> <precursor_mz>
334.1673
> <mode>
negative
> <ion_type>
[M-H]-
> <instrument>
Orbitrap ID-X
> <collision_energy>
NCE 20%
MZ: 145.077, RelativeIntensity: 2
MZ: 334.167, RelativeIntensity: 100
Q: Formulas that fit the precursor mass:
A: C19H21N5O (-0.1 ppm), C11H22F5N5O (+0.4 ppm), C16H22FN5O2 (-3.5 ppm), C8H24ClF2N9O (-4.4 ppm); 13 CHNOPSFCl formulas within 5 ppm
Q: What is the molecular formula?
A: C19H21N5O
Q: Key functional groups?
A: amide; aniline nitrogen; benzene ring
Q: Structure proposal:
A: Cc1ccc(Nc2n[nH]nc2C(=O)N(C)Cc2ccccc2)cc1C
